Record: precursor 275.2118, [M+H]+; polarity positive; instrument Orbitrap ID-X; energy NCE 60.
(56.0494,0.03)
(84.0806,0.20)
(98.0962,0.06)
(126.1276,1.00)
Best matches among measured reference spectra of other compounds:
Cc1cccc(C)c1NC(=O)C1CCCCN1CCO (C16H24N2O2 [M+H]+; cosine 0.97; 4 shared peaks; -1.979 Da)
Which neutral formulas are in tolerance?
C17H26N2O (0.0 ppm), C14H27FN2O2 (-4.1 ppm)
State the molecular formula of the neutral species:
C17H26N2O
Key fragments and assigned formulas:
126.1276 C8H16N+; 98.0962 C6H12N+; 84.0806 C5H10N+; 56.0494 C3H6N+
Fingerprint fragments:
84.0806 = tetrahydropyridinium (piperidine type)
State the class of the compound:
Carboxylic acids and derivatives / Amino acids, peptides, and analogues
2D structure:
CCCN1CCCCC1C(=O)Nc1c(C)cccc1C
Name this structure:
Ropivacaine
